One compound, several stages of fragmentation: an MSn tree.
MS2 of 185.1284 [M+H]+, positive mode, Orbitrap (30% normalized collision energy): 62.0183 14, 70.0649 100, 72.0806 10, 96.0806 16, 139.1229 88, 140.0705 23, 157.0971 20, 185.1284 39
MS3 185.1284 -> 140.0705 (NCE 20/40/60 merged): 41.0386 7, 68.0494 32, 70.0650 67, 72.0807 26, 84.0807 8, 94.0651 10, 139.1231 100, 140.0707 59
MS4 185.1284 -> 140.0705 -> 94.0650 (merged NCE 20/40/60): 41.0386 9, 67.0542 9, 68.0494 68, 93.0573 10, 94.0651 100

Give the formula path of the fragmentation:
C9H17N2O2+ -(C2H7N)-> C7H10NO2+ -(CH2O2)-> C6H8N+
1. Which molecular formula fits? C9H16N2O2
2. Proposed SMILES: O=C(O)C1CCCN1C1CCNC1
